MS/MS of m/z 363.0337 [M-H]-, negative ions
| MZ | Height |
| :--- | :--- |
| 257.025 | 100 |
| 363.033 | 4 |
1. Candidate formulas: C14H18Cl2N2O3S (-1.5 ppm), C13H10ClFN8S (-3.3 ppm), C13H6F6N4O2 (+4.1 ppm), C8H13F5O10 (-5.3 ppm); 162 CHNOPSFCl formulas within 10 ppm
2. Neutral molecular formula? C14H18Cl2N2O3S
3. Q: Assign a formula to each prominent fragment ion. 257.025 C11H11Cl2N2O-
4. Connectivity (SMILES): CS(=O)(=O)CCN1CCCC1C(=O)Nc1cc(Cl)cc(Cl)c1
5. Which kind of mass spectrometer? Bruker timsTOF Pro 2
6. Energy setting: 20 eV
7. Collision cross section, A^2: 191.8
